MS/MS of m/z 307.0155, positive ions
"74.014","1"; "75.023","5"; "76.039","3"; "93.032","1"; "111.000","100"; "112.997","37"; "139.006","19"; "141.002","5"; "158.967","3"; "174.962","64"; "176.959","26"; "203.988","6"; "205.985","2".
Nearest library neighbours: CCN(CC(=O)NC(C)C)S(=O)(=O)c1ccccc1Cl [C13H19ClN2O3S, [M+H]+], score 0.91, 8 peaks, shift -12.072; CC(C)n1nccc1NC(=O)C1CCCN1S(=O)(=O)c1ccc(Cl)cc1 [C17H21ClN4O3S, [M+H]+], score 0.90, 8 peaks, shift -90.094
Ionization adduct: [M+H]+
State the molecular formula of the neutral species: C10H11ClN2O5S
Annotate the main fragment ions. 203.988 C7H7ClNO2S+, 174.962 C6H4ClO2S+, 111.000 C6H4Cl+, 75.023 C6H3+
Resolved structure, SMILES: O=C(O)CNC(=O)CNS(=O)(=O)c1ccccc1Cl
Name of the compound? 2-[2-(2-chlorobenzenesulfonamido)acetamido]acetic acid
Instrument: Bruker timsTOF Pro 2
Which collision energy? 40 eV
Collision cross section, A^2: 164.6
